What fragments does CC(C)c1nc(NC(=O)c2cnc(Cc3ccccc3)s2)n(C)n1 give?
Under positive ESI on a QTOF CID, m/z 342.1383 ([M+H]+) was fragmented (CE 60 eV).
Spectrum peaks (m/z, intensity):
**over 30%** 91.055 [C7H7+], 98.006 [C4H4NS+], 151.062 [C6H7N4O+], 167.093 [C7H11N4O+]
**5 to 30%** 125.046 [C4H5N4O+], 152.070 [C6H8N4O+], 174.037 [C10H8NS+]
**up to 5%** 176.053 [C10H10NS+]
